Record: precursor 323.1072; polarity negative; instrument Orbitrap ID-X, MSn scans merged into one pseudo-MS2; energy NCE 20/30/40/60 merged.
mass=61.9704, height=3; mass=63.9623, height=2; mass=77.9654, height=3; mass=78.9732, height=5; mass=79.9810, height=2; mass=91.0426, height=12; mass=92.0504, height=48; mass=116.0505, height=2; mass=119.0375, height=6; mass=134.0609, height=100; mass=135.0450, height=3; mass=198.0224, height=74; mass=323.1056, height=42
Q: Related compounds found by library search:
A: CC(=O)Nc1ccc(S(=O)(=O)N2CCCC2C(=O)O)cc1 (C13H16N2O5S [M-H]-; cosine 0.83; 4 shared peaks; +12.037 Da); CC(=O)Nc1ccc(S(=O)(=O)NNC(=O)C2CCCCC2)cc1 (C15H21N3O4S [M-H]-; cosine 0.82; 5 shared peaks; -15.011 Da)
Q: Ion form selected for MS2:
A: [M-H]-
Q: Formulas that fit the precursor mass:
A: C15H20N2O4S (+0.3 ppm), C13H22F2N2OS2 (+1.0 ppm), C15H17F5O2 (-1.2 ppm), C15H18ClFN4O (-2.6 ppm); 30 CHNOPSFCl formulas within 5 ppm
Q: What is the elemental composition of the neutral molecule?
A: C15H20N2O4S
Q: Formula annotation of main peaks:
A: 198.0224 C8H8NO3S-; 92.0504 C6H6N-; 91.0426 C6H5N-
Q: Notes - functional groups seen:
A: ketone; sulfonamide; urea; benzene ring
Q: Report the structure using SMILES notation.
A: CC(=O)c1ccc(S(=O)(=O)NC(=O)NC2CCCCC2)cc1
Q: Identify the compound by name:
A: acetohexamide
